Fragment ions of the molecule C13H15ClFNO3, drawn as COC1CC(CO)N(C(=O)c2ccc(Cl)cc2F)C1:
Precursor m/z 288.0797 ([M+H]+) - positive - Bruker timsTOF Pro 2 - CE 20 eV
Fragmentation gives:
<pre>
pico 288.080 intens. 55.2 "C13H16ClFNO3+"
pico 270.070 intens. 81.9 "C13H14ClFNO2+"
pico 256.054 intens. 4.3 "C12H12ClFNO2+"
pico 238.043 intens. 6.5 "C12H10ClFNO+"
pico 230.039 intens. 4.6 "C10H10ClFNO2+"
pico 156.986 intens. 100.0 "C7H3ClFO+"
pico 114.092 intens. 32.4 "C6H12NO+"
pico 82.065 intens. 10.1 "C5H8N+"
</pre>
Ion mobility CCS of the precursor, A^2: 160.2
